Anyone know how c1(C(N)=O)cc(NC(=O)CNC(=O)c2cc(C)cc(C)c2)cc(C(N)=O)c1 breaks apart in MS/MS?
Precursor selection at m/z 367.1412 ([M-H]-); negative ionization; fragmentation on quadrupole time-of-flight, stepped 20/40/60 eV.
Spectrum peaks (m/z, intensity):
135.056 6 C7H7N2O-
144.082 11 C10H10N-
178.062 94 C8H8N3O2-
188.072 47 C11H10NO2-
367.142 100 C19H19N4O4-
CCS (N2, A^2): 199.5
